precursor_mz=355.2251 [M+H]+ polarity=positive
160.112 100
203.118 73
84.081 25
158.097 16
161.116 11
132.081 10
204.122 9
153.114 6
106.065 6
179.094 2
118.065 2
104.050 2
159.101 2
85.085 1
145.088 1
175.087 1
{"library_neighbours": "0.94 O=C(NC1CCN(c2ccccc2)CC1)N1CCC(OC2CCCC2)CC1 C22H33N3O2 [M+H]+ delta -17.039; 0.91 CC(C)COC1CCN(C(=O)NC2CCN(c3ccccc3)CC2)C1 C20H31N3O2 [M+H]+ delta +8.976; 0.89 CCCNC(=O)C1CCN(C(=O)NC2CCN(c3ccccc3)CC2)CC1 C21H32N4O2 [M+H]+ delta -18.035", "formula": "C19H26N6O", "diagnostic_ions": "84.081 = tetrahydropyridinium (piperidine type)", "smiles": "c1ccccc1N1CCC(NC(=O)N2CCCC(n3cncn3)C2)CC1", "instrument": "Bruker timsTOF Pro 2", "collision_energy": "40 eV", "ccs": "184.3"}
